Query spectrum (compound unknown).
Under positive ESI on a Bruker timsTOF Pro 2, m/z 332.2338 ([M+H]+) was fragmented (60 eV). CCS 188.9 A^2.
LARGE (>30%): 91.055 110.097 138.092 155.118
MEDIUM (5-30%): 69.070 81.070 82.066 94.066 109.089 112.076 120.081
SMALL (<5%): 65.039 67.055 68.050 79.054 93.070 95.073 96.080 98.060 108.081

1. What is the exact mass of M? 331.2260
2. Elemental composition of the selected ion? C19H30N3O2+
3. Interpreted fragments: 155.118 C8H15N2O+, 138.092 C8H12NO+, 112.076 C6H10NO+, 110.097 C7H12N+, 91.055 C7H7+
4. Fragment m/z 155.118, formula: C8H15N2O+
5. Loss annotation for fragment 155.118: C11H15NO
6. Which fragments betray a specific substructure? 91.055 = benzyl/tropylium
7. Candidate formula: C19H29N3O2
8. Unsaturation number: 7
9. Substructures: amide, tertiary amine, benzene ring, piperidine
10. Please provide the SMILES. c1(C(CCC)NC(=O)C(C)N2CCC(C(N)=O)CC2)ccccc1
